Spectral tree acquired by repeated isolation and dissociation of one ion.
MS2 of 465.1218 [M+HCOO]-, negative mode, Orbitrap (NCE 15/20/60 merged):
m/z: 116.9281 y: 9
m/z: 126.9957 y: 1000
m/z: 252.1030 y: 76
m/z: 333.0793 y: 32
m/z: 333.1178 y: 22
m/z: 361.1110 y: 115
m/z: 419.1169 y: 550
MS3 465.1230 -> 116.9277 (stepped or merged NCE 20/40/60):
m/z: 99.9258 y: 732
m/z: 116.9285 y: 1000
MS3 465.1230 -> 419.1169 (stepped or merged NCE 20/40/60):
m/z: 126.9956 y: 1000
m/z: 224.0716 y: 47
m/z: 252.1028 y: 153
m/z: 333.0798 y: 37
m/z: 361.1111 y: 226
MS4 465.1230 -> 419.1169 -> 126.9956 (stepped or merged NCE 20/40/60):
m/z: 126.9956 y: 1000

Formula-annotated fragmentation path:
C25H22ClN2O5- -(CH2O2)-> C24H20ClN2O3- -(C18H16N2O2)-> C6H4ClO-
1. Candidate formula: C24H21ClN2O3
2. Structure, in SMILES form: O=C(COc1ccc(Cl)cc1)Nc1ccc2c(c1)N(C(=O)c1ccccc1)CCC2
